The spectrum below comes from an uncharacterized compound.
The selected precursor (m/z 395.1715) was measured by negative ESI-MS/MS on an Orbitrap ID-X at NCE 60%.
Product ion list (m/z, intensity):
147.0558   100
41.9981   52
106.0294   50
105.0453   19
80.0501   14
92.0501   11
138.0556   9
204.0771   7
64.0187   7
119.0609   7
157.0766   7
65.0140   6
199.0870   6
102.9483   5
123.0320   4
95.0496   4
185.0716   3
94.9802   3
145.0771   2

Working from [M-H]-: M = 395.1715 + 1.0073 = 396.1788 Da.
Formula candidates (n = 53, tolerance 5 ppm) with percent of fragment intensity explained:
C15H25N8O3P +0.1 ppm, 98%
C16H25ClN8O2 -0.3 ppm, 98%
C14H21FN10O3 +1.4 ppm, 98%
C21H24N4O4 -2.5 ppm, 98%
Tied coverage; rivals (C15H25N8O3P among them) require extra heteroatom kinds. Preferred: C21H24N4O4, -2.5 ppm, RDBE 12.
The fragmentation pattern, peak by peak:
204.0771 C10H10N3O2-, loss of C11H13NO2
147.0558 C8H7N2O-, loss of C13H16N2O3
138.0556 C7H8NO2-, loss of C14H15N3O2
106.0294 C6H4NO-, loss of C15H19N3O3
105.0453 C6H5N2-, loss of C15H18N2O4
92.0501 C6H6N-, loss of C15H17N3O4
80.0501 C5H6N-, loss of C16H17N3O4
64.0187 C4H2N-, loss of C17H21N3O4
41.9981 CNO-, loss of C20H23N3O3; cyanate
Which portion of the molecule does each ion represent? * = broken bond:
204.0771 *N(C)C(=O)c1cc(-c2ccc(C)o2)n[nH]1
147.0558 *c1cc(-c2ccc(C)o2)n[nH]1
138.0556 *N(*)C(=O)c1cc(C)oc1C
Compound: Cc1ccc(-c2cc(C(=O)N(C)C3CCN(C(=O)c4cc(C)oc4C)C3)[nH]n2)o1; Formula: C21H24N4O4
